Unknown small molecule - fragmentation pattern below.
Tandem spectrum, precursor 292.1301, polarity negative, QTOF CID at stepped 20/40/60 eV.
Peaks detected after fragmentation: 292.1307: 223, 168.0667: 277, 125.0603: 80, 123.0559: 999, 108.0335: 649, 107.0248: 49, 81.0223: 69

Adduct [M-H]- -> M = 292.1301 + 1.0073 = 293.1374 Da
Elemental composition C14H19N3O4 (-0.6 ppm, RDBE 7), picked from 21 formulas within 10 ppm.
Key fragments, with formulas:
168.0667 C8H10NO3-, loss of C6H8N2O
125.0603 C7H9O2-, loss of C7H9N3O2
123.0559 C6H7N2O-, loss of C8H11NO3
108.0335 C5H4N2O-, loss of C9H14NO3
107.0248 C5H3N2O-, loss of C9H15NO3
81.0223 C4H3NO-, loss of C10H15N2O3
Pieces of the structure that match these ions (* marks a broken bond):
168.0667 *C(=O)NC1CCC(C(=O)O)CC1
125.0603 *C1CCC(C(=O)O)CC1
123.0559 *Nc1ccnc(OC)c1
108.0335 *Nc1ccnc(O*)c1
Hence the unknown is COc1cc(NC(=O)NC2CCC(C(=O)O)CC2)ccn1, corresponding to C14H19N3O4.
